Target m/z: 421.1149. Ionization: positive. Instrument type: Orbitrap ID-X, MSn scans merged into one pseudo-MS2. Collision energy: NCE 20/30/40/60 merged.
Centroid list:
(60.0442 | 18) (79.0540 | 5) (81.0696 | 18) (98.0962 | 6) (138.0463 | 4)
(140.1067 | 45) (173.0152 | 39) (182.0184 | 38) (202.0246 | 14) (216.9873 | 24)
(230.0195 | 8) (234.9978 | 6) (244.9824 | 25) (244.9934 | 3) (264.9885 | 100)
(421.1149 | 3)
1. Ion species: [M+H]+
2. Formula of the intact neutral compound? C21H22ClFN2O2S
3. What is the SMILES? CC(=O)NC1CCC(NC(=O)c2c(F)cccc2Sc2ccc(Cl)cc2)CC1
